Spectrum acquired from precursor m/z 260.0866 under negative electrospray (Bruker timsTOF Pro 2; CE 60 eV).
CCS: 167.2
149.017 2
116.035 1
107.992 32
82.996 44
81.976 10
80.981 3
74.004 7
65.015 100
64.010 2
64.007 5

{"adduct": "[M-H]-", "neutral_mass": "261.0936", "formula": "C13H15N3OS", "smiles": "CC(NC(=O)c1cc(-c2cccs2)n[nH]1)C1CC1", "name": "N-(1-cyclopropylethyl)-3-(thiophen-2-yl)-1H-pyrazole-5-carboxamide"}
